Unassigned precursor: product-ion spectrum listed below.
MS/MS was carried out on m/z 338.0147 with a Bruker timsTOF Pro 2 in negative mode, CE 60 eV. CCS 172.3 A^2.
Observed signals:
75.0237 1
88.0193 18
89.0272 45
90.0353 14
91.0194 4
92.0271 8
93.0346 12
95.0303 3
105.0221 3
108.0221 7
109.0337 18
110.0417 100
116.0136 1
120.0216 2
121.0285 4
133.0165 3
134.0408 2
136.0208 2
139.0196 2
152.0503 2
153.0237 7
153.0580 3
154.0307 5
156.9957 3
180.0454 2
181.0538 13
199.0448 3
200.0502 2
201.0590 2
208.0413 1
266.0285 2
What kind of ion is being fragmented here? [M-H]-
Suggest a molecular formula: C14H10FNO6S
Inferred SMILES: O=C(O)c1ccc(NS(=O)(=O)c2ccc3c(c2)OCO3)c(F)c1
Compound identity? 4-(1,3-dioxaindane-5-sulfonamido)-3-fluorobenzoic acid
